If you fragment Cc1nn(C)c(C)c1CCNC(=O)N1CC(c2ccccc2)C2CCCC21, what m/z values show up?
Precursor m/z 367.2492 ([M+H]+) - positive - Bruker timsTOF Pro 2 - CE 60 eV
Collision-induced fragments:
67.055|4 [C5H7+], 77.039|8 [C6H5+], 80.050|4 [C5H6N+], 91.055|91 [C7H7+], 95.050|20 [C6H7O+],
105.034|4 [C7H5O+], 105.070|6 [C8H9+], 115.055|18 [C9H7+], 117.070|22 [C9H9+], 122.084|5 [C7H10N2+],
127.055|8 [C10H7+], 129.070|100 [C10H9+], 132.045|6 [C8H6NO+], 137.108|69 [C8H13N2+], 141.070|12 [C11H9+],
143.086|11 [C11H11+], 146.061|4 [C9H8NO+], 157.101|13 [C12H13+], 180.114|7 [C9H14N3O+]
Ion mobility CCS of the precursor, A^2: 180.7
